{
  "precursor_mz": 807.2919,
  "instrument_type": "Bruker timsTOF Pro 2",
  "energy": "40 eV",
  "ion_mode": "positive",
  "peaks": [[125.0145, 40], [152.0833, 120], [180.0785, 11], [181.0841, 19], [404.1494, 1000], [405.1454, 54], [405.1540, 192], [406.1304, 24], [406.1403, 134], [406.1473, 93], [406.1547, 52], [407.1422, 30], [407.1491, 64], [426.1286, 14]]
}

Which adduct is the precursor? [2M+H]+. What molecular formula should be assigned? C19H22ClN5O3. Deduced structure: O=C(Cn1nc2n(c1=O)CCCC2)N1CCN(Cc2ccc(Cl)cc2)C(=O)C1.
